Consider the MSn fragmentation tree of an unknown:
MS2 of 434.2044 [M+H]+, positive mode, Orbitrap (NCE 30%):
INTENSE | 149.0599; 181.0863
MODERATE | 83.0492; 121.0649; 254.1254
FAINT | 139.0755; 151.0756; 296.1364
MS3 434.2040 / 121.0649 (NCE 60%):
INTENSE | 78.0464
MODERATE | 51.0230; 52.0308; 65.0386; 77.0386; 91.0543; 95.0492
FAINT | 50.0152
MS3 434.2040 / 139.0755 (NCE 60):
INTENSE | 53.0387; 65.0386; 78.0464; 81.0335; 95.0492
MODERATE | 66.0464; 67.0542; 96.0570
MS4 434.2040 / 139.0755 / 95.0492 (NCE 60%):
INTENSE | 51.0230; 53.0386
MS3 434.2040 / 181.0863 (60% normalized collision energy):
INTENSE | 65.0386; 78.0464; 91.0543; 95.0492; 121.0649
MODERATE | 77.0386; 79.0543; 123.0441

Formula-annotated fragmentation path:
C20H28N5O6+, minus C12H19N5O5 gives C8H9O+
C20H28N5O6+, minus C12H17N5O4 gives C8H11O2+, minus C2H4O gives C6H7O+
C20H28N5O6+, minus C10H15N5O3 gives C10H13O3+
FORMULA: C20H27N5O6
NAME: Sdz mks 492
SMILES: COCCn1c(NC(CO)c2ccc(OC)c(OC)c2)nc2c1c(=O)n(C)c(=O)n2C
